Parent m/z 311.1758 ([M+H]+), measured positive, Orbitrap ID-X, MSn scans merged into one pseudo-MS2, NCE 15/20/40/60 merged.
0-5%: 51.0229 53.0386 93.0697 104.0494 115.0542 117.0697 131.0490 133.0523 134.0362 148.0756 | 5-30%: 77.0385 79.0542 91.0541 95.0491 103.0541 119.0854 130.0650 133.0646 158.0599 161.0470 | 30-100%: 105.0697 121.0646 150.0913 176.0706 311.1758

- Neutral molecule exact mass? 310.1681
- Possible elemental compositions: C19H22N2O2 (+1.3 ppm), C17H27O3P (-4.1 ppm), C9H23FN8OS (-4.6 ppm); 14 CHNOPSFCl formulas within 5 ppm
- Identify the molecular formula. C19H22N2O2
- Identify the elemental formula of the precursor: C19H23N2O2+
- Key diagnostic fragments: 91.0541 = benzyl/tropylium
- Resolved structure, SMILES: Cc1cccc(CCNC(=O)N2CCc3ccc(O)cc3C2)c1
